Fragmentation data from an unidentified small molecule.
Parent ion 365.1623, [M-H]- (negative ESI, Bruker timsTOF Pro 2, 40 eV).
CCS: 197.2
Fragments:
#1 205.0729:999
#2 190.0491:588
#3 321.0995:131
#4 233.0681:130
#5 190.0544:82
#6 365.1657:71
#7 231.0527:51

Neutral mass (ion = [M-H]-): 365.1623 + 1.0073 = 366.1696 Da.
Only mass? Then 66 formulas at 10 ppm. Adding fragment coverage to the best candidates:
C20H22N4O3 +1.1 ppm, 100%
C14H23N8O2P +3.9 ppm, 100%
C19H26O7 +4.7 ppm, 96%
C13H19FN10O2 +5.3 ppm, 100%
Candidate C20H22N4O3 preferred (+1.1 ppm, RDBE 12); candidates such as C14H23N8O2P achieve the same coverage only with more heteroatom kinds.
Annotated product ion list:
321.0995 C17H13N4O3-, loss of C3H8
233.0681 C10H9N4O3-, loss of C10H12
231.0527 C10H7N4O3-, loss of C10H14
205.0729 C9H9N4O2-, loss of C11H12O
Our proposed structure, CCCC(C(=O)Nc1cnc2c(c1)c(=O)n(C)c(=O)n2C)c1ccccc1, matches the formula C20H22N4O3.
